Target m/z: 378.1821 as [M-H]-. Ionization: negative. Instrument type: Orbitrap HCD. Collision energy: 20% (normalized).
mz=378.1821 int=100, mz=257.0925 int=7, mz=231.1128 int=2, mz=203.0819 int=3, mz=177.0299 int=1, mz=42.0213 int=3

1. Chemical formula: C22H25N3O3
2. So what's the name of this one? N-(4-ethylphenyl)-2-(2-isopropyl-6,7-dihydro-1H-[1,4]dioxino[2,3-f]benzimidazol-1-yl)acetamide
3. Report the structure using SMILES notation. CCc1ccc(NC(=O)Cn2c(C(C)C)nc3cc4c(cc32)OCCO4)cc1
